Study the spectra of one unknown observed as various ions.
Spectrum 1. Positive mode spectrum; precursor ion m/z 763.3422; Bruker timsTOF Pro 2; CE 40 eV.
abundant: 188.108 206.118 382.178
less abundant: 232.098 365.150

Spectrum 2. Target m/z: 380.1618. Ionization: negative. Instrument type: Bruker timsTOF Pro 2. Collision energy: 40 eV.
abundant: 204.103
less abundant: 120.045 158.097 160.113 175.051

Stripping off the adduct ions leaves 381.1675 from 763.3422 as [2M+H]+, 381.1691 from 380.1618 as [M-H]-.
{"formula": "C21H23N3O4", "fragments": "from the [M-H]- precursor, 204.103 C12H14NO2-, 175.051 C9H7N2O2-, 160.113 C11H14N-, 158.097 C11H12N-, 120.045 C7H6NO-", "smiles": "NC(=O)c1ccc(CNC(=O)N2CCC(c3ccccc3C(=O)O)CC2)cc1"}
